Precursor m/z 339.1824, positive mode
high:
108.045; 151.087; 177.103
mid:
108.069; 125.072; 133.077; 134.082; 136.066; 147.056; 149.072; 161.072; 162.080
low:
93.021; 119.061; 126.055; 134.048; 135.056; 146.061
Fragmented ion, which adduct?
[M+H]+
Formula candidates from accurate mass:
C19H22N4O2 (+2.5 ppm), C11H23F5N4O2 (+3.0 ppm), C11H27ClN8S (-4.9 ppm), C17H32Cl2O2 (-8.3 ppm); 38 CHNOPSFCl formulas within 10 ppm
Which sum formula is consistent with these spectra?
C19H22N4O2
Fragment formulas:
177.103 C10H13N2O+; 151.087 C8H11N2O+; 108.045 C6H6NO+
Report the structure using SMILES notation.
COc1ccnc(N2CCN(C(C)c3nc4ccccc4o3)CC2)c1
Proper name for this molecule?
2-{1-[4-(4-methoxypyridin-2-yl)piperazin-1-yl]ethyl}-1,3-benzoxazole
MS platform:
Bruker timsTOF Pro 2
Collision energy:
60 eV
CCS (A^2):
180.8
